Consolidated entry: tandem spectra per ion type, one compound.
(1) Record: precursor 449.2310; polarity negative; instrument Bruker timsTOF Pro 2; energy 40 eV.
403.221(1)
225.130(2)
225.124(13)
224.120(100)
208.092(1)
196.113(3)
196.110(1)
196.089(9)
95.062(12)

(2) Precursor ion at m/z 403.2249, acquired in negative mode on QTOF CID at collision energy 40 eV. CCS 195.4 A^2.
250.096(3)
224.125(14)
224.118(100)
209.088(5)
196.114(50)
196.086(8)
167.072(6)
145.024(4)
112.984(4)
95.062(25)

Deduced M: 404.2328 from 449.2310 as [M+HCOO]-; 404.2322 from 403.2249 as [M-H]-.
Formula: C23H28N6O
Fragments: from the [M-H]- precursor, 224.118 C14H14N3-, 95.062 C5H7N2-
Smiles: C(=O)(CCc1c(C)nc2c3ccccc3nn2c1C)NCCCn1nc(C)cc1C
